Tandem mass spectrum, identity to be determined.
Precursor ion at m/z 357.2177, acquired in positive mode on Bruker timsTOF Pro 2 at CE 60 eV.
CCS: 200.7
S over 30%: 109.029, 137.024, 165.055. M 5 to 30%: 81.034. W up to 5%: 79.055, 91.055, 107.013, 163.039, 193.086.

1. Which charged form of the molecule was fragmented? [M+H]+
2. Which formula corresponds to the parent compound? C21H28N2O3
3. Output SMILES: CCOc1ccc(C(=O)Nc2cc(CN(C)C)ccc2C)cc1OCC
